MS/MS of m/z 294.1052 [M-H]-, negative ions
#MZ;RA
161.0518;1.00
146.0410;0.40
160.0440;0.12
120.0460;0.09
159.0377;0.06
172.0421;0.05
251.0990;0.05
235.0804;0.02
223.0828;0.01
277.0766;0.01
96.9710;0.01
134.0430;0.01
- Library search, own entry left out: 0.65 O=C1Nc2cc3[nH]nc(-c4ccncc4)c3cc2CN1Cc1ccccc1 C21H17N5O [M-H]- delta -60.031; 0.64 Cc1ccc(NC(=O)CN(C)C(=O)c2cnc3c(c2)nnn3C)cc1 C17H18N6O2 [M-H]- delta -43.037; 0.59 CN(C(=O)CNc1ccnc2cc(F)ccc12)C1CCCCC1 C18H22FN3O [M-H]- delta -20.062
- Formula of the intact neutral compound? C17H14FN3O
- Identify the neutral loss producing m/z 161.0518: C8H7NO
- Double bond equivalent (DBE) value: 12
- Which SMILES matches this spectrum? C(Nc1ccnc2c(F)cccc12)c1cccc(C(N)=O)c1
- Which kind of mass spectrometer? Bruker timsTOF Pro 2
- Which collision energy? 40 eV
- Collision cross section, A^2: 168.9
